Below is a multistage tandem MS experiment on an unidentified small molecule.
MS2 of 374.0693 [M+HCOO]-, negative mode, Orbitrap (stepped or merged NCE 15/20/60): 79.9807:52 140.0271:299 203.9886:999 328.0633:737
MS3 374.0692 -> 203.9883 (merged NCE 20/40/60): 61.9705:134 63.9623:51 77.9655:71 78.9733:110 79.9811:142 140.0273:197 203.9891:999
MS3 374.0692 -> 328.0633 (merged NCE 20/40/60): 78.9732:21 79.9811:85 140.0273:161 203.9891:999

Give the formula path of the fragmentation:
C13H17ClN5O4S- -(C6H10N4O2)-> C7H7ClNO2S-
C13H17ClN5O4S- -(CH2O2)-> C12H15ClN5O2S-
Give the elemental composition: C12H16ClN5O2S
What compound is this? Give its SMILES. Cc1cc(S(=O)(=O)NCc2nc(N(C)C)n[nH]2)ccc1Cl
